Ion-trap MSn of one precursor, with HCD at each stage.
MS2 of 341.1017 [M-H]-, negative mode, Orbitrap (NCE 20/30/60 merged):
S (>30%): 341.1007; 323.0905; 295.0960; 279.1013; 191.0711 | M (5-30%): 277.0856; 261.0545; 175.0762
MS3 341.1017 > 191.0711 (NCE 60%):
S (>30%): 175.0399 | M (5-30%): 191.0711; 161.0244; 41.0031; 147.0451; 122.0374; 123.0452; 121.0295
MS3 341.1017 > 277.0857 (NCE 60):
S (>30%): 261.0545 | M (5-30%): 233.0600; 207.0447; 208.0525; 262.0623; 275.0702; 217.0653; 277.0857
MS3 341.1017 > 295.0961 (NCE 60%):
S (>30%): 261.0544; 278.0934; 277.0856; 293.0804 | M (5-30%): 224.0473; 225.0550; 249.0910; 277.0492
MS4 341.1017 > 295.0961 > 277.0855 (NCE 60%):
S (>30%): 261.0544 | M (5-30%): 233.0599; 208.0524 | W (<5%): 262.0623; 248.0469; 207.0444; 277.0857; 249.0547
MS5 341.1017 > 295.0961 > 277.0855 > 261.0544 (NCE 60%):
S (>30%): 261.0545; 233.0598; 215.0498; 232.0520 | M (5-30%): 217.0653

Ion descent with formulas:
C19H17O6- -(C8H6O3)-> C11H11O3-
C19H17O6- -(CH4O3)-> C18H13O3-
C19H17O6- -(CH2O2)-> C18H15O4- -(H2O)-> C18H13O3- -(CH4)-> C17H9O3-
- So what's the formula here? C19H18O6
- Structure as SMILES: CC1CC(=O)C2=C(C1)C1OC1C1(O)C2C(=O)c2cccc(O)c2C1O
